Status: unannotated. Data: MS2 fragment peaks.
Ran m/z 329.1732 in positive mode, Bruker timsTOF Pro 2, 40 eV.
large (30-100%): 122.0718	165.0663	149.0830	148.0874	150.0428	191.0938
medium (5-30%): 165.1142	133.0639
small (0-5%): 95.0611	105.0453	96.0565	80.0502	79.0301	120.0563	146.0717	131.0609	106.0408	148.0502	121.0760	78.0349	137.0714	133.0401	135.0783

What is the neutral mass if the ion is [M+H]+? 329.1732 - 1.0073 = 328.1659 Da.
Mass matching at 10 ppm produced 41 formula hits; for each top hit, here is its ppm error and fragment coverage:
C13H21FN6O3 0.0 ppm, 100%
C16H20N6O2 +3.5 ppm, 100%
C11H21ClN10 +6.1 ppm, 100%
While C16H20N6O2 and C11H21ClN10 explain an equal share of the peaks, the assignment goes to C16H20N6O2 (+3.5 ppm, RDBE 10).
Interpreting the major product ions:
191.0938 C9H11N4O+, loss of C7H10N2O
165.1142 C8H13N4+, loss of C8H8N2O2
165.0663 C8H9N2O2+, loss of C8H12N4
149.0830 C7H9N4+, loss of C9H12N2O2
148.0874 C8H10N3+, loss of C8H11N3O2
122.0718 C6H8N3+, loss of C10H13N3O2
95.0611 C5H7N2+, loss of C11H14N4O2
Substructures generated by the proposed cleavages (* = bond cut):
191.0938 *C(=O)N1CCN(c2ncccn2)CC1
165.1142 *N1CCN(c2ncccn2)CC1
165.0663 *C(=O)Nc1cc(C)cnc1OC
148.0874 *CCN(CC*)c1ncccn1
ID: COc1ncc(C)cc1NC(=O)N1CCN(c2ncccn2)CC1  FORMULA: C16H20N6O2
